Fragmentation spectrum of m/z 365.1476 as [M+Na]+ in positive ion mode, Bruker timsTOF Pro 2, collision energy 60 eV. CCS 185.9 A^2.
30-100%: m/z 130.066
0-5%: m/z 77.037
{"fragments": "130.066 C9H8N+", "formula": "C19H22N2O4", "rdbe": "10", "groups": "carboxylic acid; amide; benzene ring", "smiles": "CC(=O)N1C=Cc2ccccc2C1CC(=O)NC1(C(=O)O)CCCC1"}
